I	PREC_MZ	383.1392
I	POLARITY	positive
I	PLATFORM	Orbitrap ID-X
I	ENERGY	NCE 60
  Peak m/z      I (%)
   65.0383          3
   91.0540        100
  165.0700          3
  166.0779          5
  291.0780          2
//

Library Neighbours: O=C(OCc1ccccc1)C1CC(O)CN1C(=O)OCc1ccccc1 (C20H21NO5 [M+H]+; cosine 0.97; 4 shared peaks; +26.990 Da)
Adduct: [M+H]+
Candidate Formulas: C12H25ClF2N2O7 (+0.2 ppm), C11H25F3N4O3S2 (-0.2 ppm), C24H18N2O3 (+0.5 ppm), C18H32Cl2S2 (-0.9 ppm); 65 CHNOPSFCl formulas within 5 ppm
Formula: C24H18N2O3
Fragments: 91.0540 C7H7+
Smiles: N#Cc1c[nH]c2cc(OCc3ccccc3)c(OCc3ccccc3)cc2c1=O
